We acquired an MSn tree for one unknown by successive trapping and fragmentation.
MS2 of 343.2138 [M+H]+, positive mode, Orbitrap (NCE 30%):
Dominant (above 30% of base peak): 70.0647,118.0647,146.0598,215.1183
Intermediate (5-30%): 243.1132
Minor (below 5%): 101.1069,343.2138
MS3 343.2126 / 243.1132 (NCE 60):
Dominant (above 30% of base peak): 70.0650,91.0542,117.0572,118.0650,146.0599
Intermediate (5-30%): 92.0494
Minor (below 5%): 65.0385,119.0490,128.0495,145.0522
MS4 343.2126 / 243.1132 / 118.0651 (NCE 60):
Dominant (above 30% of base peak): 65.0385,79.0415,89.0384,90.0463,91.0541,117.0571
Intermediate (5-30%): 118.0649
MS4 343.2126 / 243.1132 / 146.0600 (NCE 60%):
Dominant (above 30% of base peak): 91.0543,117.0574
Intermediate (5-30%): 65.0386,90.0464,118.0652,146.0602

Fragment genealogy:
C19H27N4O2+, minus C5H12N2 gives C14H15N2O2+, minus C6H7NO2 gives C8H8N+
C19H27N4O2+, minus C5H12N2 gives C14H15N2O2+, minus C5H7NO gives C9H8NO+
FORMULA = C19H26N4O2
SMILES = CN1CCN(C(=O)C2CCCN2C(=O)C2CC2c2ccncc2)CC1
